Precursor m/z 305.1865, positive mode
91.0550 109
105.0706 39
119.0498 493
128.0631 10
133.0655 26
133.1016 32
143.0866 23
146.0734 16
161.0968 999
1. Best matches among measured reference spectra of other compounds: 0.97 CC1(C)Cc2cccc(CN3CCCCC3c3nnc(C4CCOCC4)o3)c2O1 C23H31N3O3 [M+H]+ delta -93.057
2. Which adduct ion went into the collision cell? [M+H]+
3. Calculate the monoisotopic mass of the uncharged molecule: 304.1787
4. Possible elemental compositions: C10H24N8OS (-0.5 ppm), C17H24N2O3 (+1.7 ppm), C14H25FN2O4 (-2.0 ppm), C15H29O4P (-3.7 ppm); 15 CHNOPSFCl formulas within 10 ppm
5. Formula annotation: C17H24N2O3
6. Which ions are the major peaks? 161.0968 C11H13O+; 119.0498 C8H7O+; 91.0550 C7H7+
7. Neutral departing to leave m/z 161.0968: C6H12N2O2
8. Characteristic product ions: 91.0550 = benzyl/tropylium
9. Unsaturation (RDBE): 7
10. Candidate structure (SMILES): CC1OCCN(Cc2cccc3c2OC(C)(C)C3)C1C(N)=O
11. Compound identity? (2R,3S)-4-[(2,2-dimethyl-2,3-dihydro-1-benzofuran-7-yl)methyl]-2-methylmorpholine-3-carboxamide
12. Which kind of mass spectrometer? Bruker timsTOF Pro 2
13. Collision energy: 40 eV
14. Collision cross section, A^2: 168.6
